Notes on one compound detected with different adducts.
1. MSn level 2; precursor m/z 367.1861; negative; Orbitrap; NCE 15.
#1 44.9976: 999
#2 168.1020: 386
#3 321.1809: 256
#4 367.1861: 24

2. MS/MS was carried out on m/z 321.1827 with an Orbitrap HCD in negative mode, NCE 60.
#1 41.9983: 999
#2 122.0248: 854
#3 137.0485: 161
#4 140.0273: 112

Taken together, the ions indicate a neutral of 322.1879 from 367.1861 as [M+HCOO]-; 322.1900 from 321.1827 as [M-H]-.
Q: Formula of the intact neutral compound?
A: C17H26N2O4
Q: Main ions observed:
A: from the [M-H]- precursor, 137.0485 C7H7NO2-, 41.9983 CNO-
Q: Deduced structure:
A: COc1ccc(NC(=O)NCC(O)C2CCCCC2)c(OC)c1
